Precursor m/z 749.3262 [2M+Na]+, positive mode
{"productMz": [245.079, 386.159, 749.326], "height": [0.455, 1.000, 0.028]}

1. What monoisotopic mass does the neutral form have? 363.1682
2. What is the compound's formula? C19H25NO6
3. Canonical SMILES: CC1(C)Cc2cccc(OCC(=O)N(CC(=O)O)C3CCOCC3)c2O1
4. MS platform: Bruker timsTOF Pro 2
5. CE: stepped 20/40/60 eV
6. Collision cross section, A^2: 269.9
